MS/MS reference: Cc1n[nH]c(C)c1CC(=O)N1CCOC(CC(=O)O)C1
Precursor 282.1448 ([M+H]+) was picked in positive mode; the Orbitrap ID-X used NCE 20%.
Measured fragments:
Minor [≤ 5 %]: [128.0701 [C6H10NO2+]]
Intermediate [5–30 %]: [146.0807 [C6H12NO3+],137.0705 [C7H9N2O+],155.0809]
Dominant [> 30 %]: [282.1449 [C13H20N3O4+],109.0755 [C6H9N2+]]
